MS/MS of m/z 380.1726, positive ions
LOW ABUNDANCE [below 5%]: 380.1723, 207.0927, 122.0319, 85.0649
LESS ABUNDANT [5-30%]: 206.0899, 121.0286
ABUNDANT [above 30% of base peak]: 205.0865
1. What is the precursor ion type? [M+H]+
2. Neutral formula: C20H21N5O3
3. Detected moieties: amide, benzene ring, pyrazole
4. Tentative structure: Cc1ccc(-n2nccc2NC(=O)c2ccc(OCC3CCCO3)cc2)nn1
5. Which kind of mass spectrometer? Bruker timsTOF Pro 2
6. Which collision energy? 20 eV
7. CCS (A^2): 198.6
